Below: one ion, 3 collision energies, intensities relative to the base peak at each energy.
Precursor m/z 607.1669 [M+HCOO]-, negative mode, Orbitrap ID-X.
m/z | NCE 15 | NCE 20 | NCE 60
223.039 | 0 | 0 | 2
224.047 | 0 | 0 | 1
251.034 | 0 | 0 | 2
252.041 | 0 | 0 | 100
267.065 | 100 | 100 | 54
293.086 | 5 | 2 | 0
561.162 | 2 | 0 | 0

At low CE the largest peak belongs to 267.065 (C16H11O4-); by high CE, 252.041 (C15H8O4-) is largest.
Elemental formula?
C27H30O13
NP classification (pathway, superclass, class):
Shikimates and Phenylpropanoids; Isoflavonoids
Which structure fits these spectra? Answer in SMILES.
COc1ccc(-c2coc3cc(OC4OC(COC5OCC(O)(CO)C5O)C(O)C(O)C4O)ccc3c2=O)cc1
Assigned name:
4'-Methoxy-7-[6-O-D-apio-beta-D-furanosyl-beta-D-glucopyranosyloxy]isoflavone
List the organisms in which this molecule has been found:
Glycosmis pentaphylla
